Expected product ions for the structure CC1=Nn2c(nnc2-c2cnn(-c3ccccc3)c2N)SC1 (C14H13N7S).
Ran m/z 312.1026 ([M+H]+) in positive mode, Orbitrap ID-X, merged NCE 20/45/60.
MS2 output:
59.990	4
87.001	2
119.060	2
128.049	3	C9H6N+
131.060	4
157.063	2	C9H7N3+
158.071	4	C9H8N3+
170.071	3
182.071	3
183.066	8
184.074	61
185.082	22
212.093	10
243.058	6	C11H9N5S+
271.076	20	C12H11N6S+
312.103	100	C14H14N7S+
